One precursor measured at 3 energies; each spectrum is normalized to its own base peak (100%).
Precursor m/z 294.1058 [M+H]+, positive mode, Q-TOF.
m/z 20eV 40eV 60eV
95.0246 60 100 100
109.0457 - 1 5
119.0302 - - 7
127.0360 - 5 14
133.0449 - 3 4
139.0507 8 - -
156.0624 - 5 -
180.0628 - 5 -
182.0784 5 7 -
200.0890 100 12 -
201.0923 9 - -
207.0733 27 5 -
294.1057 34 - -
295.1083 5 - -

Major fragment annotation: 200.0890 C10H12F2NO+, 127.0360 C7H5F2+. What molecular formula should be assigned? C14H13F2N3O2. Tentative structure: O=C(c1cn[nH]c1)N1CCOC(c2ccc(F)c(F)c2)C1. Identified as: 2-(3,4-difluorophenyl)-4-(1H-pyrazole-4-carbonyl)morpholine.
